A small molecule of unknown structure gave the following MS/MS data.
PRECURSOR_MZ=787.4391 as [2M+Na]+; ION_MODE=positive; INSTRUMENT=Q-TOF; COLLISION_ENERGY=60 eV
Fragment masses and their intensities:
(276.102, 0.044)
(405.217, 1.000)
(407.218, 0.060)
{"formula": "C23H30N2O3", "smiles": "CC1CCN(C(=O)NCc2ccccc2COCc2ccccc2)CC(C)O1"}
